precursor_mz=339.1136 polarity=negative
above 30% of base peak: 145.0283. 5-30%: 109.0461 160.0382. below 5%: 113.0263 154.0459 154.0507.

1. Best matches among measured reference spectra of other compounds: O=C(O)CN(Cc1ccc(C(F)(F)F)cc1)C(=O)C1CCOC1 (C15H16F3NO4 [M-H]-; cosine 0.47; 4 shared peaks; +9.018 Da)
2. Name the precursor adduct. [M-H]-
3. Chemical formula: C17H16F4N2O
4. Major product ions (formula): 160.0382 C7H5F3N-, 113.0263 C8H3N-, 109.0461 C7H6F-
5. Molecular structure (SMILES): c1(NCC(=O)NCCc2ccc(F)cc2)ccc(C(F)(F)F)cc1
6. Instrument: Bruker timsTOF Pro 2
7. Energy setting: 60 eV
8. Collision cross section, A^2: 181.9
